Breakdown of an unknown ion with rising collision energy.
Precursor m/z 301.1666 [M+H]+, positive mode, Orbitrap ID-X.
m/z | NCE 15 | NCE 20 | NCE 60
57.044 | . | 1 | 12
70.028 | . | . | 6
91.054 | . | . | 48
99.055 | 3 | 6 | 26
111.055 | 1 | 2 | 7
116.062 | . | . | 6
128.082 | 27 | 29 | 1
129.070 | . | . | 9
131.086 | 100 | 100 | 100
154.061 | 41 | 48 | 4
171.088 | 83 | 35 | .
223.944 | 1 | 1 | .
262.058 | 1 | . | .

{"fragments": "171.088 C6H11N4O2+, 154.061 C6H8N3O2+, 131.086 C10H11+, 128.082 C5H10N3O+, 99.055 C4H7N2O+, 91.054 C7H7+, 57.044 C2H5N2+", "formula": "C16H20N4O2", "smiles": "Cc1noc(CCNC(=O)NC2CCCc3ccccc32)n1"}
